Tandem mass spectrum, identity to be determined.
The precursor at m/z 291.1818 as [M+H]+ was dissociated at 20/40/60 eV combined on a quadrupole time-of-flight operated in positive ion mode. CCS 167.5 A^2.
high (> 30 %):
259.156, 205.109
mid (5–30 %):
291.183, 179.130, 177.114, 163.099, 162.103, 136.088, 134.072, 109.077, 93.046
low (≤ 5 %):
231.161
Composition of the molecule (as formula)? C15H22N4O2. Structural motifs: amide, methoxy, piperazine. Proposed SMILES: COC(C(=O)N1CCN(c2nccnc2C)CC1)C1CC1.
